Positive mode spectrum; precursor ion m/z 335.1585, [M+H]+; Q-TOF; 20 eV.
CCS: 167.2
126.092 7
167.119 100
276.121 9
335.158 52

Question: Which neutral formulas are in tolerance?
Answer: C15H21F3N2O3 (+2.4 ppm), C14H26ClF3O3 (-3.1 ppm), C13H18N8O3 (+3.1 ppm); 52 CHNOPSFCl formulas within 10 ppm
Question: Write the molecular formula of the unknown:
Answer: C15H21F3N2O3
Question: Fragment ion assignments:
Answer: 276.121 C13H17F3NO2+, 126.092 C7H12NO+
Question: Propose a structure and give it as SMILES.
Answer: CNC(=O)C12CCOCC1CN(C(=O)C1(C(F)(F)F)CCC1)C2
